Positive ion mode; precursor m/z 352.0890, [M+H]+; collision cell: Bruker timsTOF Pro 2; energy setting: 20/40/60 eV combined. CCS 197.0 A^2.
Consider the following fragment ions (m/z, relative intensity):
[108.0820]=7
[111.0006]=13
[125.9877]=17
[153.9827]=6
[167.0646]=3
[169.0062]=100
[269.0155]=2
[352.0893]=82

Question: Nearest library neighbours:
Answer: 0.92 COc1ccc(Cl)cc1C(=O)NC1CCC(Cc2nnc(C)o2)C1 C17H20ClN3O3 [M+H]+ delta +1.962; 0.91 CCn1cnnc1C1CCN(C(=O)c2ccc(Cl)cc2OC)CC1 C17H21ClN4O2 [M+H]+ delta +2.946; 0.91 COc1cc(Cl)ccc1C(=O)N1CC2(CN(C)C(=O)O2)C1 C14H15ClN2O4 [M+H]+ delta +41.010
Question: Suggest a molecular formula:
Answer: C16H18ClN3O2S
Question: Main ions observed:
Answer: 111.0006 C4H3N2S+; 108.0820 C7H10N+
Question: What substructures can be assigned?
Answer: amide, methoxy, secondary amine, benzene ring, piperidine, thiazole, aryl chloride
Question: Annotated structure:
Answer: COc1ccc(Cl)cc1C(=O)Nc1ncc(C2CCNCC2)s1
Question: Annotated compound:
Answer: 5-chloro-2-methoxy-N-[5-(piperidin-4-yl)-1,3-thiazol-2-yl]benzamide
